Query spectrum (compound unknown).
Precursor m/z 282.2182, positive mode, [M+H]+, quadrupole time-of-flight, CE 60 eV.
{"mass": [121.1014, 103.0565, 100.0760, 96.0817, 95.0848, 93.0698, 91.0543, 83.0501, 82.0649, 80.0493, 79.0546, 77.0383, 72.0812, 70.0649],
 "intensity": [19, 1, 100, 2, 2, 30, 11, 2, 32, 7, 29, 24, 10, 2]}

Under [M+H]+, neutral M equals 282.2182 - 1.0073 = 281.2109 Da.
Formula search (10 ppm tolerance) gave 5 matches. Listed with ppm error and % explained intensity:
C8H27N9S -0.3 ppm, 42%
C15H27N3O2 +2.1 ppm, 100%
C10H28ClN7 +5.2 ppm, 4%
C8H24FN9O +7.6 ppm, 49%
Fragment-based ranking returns C15H27N3O2; error = +2.1 ppm, RDBE = 4.
Main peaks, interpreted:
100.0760 C5H10NO+, loss of C10H18N2O
93.0698 C7H9+, loss of C8H19N3O2
82.0649 C5H8N+, loss of C10H20N2O2
79.0546 C6H7+, loss of C9H21N3O2
77.0383 C6H5+, loss of C9H23N3O2
Substructures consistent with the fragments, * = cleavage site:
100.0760 *C1NCCOC1C
The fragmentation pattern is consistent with CC1OCCNC1C(=O)NC1C2CCCC1CC(N)C2, formula C15H27N3O2.
